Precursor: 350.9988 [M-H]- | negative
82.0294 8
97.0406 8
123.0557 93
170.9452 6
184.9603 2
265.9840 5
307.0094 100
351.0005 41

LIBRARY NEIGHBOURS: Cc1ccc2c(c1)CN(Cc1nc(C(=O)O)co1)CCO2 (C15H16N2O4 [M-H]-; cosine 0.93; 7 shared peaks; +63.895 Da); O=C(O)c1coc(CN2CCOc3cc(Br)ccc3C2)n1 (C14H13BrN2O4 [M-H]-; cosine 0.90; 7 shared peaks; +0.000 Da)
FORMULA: C14H13BrN2O4
NEUTRAL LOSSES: CO2 (carbon dioxide) to 307.0094
GROUPS: carboxylic acid; tertiary amine; benzene ring; aryl bromide
SMILES: O=C(O)c1coc(CN2CCOc3ccc(Br)cc3C2)n1
INSTRUMENT: Bruker timsTOF Pro 2
COLLISION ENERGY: 20 eV
CCS: 182.6
